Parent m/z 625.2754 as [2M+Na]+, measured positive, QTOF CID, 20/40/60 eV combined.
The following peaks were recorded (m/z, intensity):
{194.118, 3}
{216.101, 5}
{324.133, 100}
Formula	C16H19N3O3
Smiles	O=C(CCc1nc(-c2ccoc2)no1)N1CCC(C2CC2)C1
